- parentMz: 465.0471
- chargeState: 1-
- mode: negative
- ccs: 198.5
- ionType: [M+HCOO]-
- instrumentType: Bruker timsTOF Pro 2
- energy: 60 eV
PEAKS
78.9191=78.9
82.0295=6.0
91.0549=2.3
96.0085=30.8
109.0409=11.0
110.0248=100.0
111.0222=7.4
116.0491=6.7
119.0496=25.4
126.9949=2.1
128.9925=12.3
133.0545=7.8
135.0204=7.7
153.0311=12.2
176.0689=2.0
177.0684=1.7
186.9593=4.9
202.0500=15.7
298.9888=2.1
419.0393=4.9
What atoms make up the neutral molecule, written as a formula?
C19H18BrFN2O3
Structure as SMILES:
O=C(CN1C(=O)C2C3C=CC(C3)C2C1=O)NCCc1ccc(F)c(Br)c1
